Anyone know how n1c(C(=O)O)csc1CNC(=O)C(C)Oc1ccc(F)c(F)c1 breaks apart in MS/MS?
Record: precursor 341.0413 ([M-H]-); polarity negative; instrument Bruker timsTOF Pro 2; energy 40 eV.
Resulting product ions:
94.0310 13
113.0169 20
113.0203 15 C6H3F2-
128.0316 4
129.0166 100 C6H3F2O-
167.0288 17 C7H7N2OS-
Ion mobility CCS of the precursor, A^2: 180.0
